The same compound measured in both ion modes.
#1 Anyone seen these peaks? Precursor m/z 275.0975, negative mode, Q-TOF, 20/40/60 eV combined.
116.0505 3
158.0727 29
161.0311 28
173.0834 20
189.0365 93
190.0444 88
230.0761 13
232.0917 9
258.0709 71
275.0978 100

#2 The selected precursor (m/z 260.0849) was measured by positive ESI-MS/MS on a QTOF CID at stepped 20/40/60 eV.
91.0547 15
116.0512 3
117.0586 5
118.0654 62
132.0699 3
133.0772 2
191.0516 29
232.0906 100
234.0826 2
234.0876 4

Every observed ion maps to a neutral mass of 276.1048 from 275.0975 as [M-H]-; 276.1042 from 260.0849 as [M+H-NH3]+.
1. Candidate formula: C13H16N4OS
2. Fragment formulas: from the [M+H-NH3]+ precursor, 232.0906 C12H14N3S+; 91.0547 C7H7+
3. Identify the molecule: 2-{[5-(4-methylphenyl)-4H-1,2,4-triazol-3-yl]sulfanyl}butanamide
4. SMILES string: CCC(Sc1nnc(-c2ccc(C)cc2)[nH]1)C(N)=O
